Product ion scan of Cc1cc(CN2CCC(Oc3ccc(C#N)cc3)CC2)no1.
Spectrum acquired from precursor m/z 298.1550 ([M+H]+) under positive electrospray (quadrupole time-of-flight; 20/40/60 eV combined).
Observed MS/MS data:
| mz | Relative intensity | annotation |
| ----- | ----- | ----- |
| 298.155 | 0.65 | C17H20N3O2+ |
| 215.118 | 1.00 | C13H15N2O+ |
| 179.118 | 0.10 | C10H15N2O+ |
| 172.076 | 0.02 | C11H10NO+ |
| 132.045 | 0.05 | C8H6NO+ |
| 120.045 | 0.02 | C7H6NO+ |
| 116.050 | 0.06 | C8H6N+ |
| 102.034 | 0.04 | C7H4N+ |
| 96.081 | 0.13 | C6H10N+ |
| 82.065 | 0.03 | C5H8N+ |
